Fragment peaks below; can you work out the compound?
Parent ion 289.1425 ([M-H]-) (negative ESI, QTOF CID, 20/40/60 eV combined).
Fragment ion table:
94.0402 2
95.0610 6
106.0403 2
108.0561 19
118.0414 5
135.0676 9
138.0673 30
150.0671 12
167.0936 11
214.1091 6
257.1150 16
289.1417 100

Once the [M-H]- adduct is accounted for, M = 289.1425 + 1.0073 = 290.1498 Da.
10 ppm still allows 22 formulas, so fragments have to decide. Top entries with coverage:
C10H19FN6O3 -1.7 ppm, 95%
C13H18N6O2 +2.2 ppm, 100%
C11H23N4O3P -3.4 ppm, 95%
C8H19ClN10 +5.2 ppm, 76%
C12H22N2O6 +6.9 ppm, 95%
On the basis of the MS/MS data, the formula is C13H18N6O2 (+2.2 ppm; 8 rings and double bonds).
Fragment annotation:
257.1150 C12H13N6O-, loss of methanol (CH4O)
167.0936 C7H11N4O-, loss of C6H6N2O
150.0671 C7H8N3O-, loss of C6H9N3O
138.0673 C6H8N3O-, loss of C7H9N3O
108.0561 C5H6N3-, loss of C8H11N3O2
Correct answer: CCc1cc(C(=O)N2CC(OC)CC2c2ncn[nH]2)[nH]n1 with formula C13H18N6O2
